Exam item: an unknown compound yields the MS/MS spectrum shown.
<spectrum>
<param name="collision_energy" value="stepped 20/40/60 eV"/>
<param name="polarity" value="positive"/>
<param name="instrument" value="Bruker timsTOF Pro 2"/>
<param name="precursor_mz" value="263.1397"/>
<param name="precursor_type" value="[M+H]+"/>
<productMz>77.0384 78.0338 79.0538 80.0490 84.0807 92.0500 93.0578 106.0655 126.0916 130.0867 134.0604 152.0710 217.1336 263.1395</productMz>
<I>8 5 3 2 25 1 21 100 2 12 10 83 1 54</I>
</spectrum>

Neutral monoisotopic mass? 262.1317. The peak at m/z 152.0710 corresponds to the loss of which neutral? C6H9NO. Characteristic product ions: 84.0807 = tetrahydropyridinium (piperidine type). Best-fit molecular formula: C14H18N2O3. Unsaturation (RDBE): 7. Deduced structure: O=C(O)C1CCCCN1C(=O)CCc1ccncc1. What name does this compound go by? 1-[3-(pyridin-4-yl)propanoyl]piperidine-2-carboxylic acid.
